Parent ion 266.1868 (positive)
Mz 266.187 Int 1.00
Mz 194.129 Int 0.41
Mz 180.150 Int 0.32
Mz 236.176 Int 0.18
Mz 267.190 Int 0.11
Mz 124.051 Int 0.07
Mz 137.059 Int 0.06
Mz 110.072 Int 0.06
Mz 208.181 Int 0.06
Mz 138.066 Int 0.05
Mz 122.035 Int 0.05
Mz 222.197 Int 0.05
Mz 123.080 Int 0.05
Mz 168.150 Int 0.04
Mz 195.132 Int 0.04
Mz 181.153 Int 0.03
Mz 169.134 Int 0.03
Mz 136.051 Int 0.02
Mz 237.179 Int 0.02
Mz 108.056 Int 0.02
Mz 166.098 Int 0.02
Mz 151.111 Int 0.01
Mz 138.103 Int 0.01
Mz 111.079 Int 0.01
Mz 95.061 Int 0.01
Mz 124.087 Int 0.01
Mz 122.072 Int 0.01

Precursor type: [M+H]+. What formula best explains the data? C14H23N3O2. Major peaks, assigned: 236.176 C13H22N3O+, 194.129 C10H16N3O+, 180.150 C10H18N3+, 124.051 C5H6N3O+, 110.072 C5H8N3+. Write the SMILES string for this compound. Cn1nc(CC(C)(C)C)cc1NC(=O)C1(C)COC1. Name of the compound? N-[3-(2,2-dimethylpropyl)-1-methyl-1H-pyrazol-5-yl]-3-methyloxetane-3-carboxamide. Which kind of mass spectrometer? Bruker timsTOF Pro 2. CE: 20/40/60 eV combined. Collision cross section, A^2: 170.2.
